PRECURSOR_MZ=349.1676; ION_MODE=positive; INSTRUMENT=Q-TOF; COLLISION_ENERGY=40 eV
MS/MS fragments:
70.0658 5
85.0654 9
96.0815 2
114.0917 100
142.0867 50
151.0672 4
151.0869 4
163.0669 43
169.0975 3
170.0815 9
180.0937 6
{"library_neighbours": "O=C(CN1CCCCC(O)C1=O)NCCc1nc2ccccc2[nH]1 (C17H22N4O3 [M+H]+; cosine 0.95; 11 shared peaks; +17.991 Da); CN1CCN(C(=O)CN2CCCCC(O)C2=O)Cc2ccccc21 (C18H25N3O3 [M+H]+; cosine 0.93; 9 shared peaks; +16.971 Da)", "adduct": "[M+H]+", "neutral_mass": "348.1598", "candidate_formulas": "C17H21FN4O3 (+1.6 ppm), C13H20N10S (+2.9 ppm), C16H25FO7 (+5.4 ppm), C14H22F6N2O (-9.5 ppm); 60 CHNOPSFCl formulas within 10 ppm", "formula": "C17H21FN4O3", "fragments": "180.0937 C9H11FN3+, 170.0815 C8H12NO3+, 163.0669 C9H8FN2+, 151.0869 C8H11N2O+, 142.0867 C7H12NO2+, 114.0917 C6H12NO+, 85.0654 C5H9O+, 70.0658 C4H8N+", "smiles": "O=C(CN1CCCCC(O)C1=O)NCCc1nc2cc(F)ccc2[nH]1"}
